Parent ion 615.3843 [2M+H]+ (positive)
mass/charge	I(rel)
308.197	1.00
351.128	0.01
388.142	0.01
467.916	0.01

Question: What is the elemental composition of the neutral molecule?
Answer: C16H25N3O3
Question: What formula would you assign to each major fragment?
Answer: 308.197 C16H26N3O3+
Question: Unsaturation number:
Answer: 6
Question: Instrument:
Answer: Bruker timsTOF Pro 2
Question: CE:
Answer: 20 eV
Question: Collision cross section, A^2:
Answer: 234.4
